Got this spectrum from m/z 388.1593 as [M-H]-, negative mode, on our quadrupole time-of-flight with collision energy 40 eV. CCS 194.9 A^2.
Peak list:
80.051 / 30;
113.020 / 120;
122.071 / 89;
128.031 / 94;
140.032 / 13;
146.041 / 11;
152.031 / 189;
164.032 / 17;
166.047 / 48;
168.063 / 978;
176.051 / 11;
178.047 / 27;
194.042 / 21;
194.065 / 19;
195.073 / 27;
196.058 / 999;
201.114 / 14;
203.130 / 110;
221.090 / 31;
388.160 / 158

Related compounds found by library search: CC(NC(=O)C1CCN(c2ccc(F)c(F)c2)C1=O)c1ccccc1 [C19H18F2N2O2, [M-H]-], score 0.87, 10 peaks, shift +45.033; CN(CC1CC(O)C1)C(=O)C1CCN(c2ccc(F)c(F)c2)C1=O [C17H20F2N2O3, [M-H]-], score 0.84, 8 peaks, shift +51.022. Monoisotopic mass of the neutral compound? 389.1663. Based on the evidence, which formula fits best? C19H21F2N5O2. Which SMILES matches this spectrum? CC(NC(=O)C1CCN(c2ccc(F)c(F)c2)C1=O)c1nnc2n1CCCC2.
